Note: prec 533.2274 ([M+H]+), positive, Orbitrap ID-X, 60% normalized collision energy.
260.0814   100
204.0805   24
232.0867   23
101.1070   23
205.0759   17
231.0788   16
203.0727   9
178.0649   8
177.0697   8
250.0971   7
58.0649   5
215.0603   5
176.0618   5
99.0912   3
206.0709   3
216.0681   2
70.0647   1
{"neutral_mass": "532.2198", "formula": "C29H27F3N6O", "fragments": "260.0814 C16H10N3O+, 232.0867 C15H10N3+, 101.1070 C5H13N2+", "smiles": "Cc1ccc(C(=O)Nc2ccc(CN3CCN(C)CC3)c(C(F)(F)F)c2)cc1C#Cc1cnc2[nH]ncc2c1"}
